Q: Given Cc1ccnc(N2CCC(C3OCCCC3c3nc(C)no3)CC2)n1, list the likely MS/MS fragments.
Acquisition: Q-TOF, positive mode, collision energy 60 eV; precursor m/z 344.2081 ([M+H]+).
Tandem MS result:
Big peaks (> 30 %): 122.0721 [C6H8N3+],93.0456 [C5H5N2+]
Mid-size peaks (5–30 %): 136.0875 [C7H10N3+],174.1035 [C10H12N3+],148.0876 [C8H10N3+],80.0504 [C5H6N+],110.0721 [C5H8N3+],95.0608 [C5H7N2+],77.0396 [C6H5+],172.0883 [C10H10N3+],186.1044 [C11H12N3+],91.0545 [C7H7+],188.1193 [C11H14N3+],79.0551 [C6H7+],134.0722 [C7H8N3+]
Small peaks (≤ 5 %): 160.0874 [C9H10N3+]
Collision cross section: 186.2
